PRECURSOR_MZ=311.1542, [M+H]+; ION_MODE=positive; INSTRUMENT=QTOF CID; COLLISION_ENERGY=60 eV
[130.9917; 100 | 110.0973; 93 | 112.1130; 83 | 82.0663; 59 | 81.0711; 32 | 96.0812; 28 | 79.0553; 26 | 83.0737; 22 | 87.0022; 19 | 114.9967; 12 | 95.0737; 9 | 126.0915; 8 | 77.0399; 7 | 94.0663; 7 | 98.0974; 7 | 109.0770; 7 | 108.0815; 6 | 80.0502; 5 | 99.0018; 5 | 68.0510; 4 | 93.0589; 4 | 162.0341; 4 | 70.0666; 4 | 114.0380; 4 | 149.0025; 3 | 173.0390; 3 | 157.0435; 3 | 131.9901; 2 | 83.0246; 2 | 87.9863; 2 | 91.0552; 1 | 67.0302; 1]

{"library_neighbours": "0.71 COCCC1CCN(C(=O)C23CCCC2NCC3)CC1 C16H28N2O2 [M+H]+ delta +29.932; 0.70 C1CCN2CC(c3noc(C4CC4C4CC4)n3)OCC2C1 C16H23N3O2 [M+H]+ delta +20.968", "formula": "C14H22N4O2S", "precursor_ion": "C14H23N4O2S+", "fragments": "130.9917 C3H3N2O2S+, 112.1130 C7H14N+, 110.0973 C7H12N+, 96.0812 C6H10N+, 83.0737 C5H9N+, 82.0663 C5H8N+, 81.0711 C6H9+, 79.0553 C6H7+", "name": "N-(1-cyanocyclohexyl)-N-methyl-1-(propan-2-yl)-1H-imidazole-4-sulfonamide", "smiles": "CC(C)n1cnc(S(=O)(=O)N(C)C2(C#N)CCCCC2)c1"}
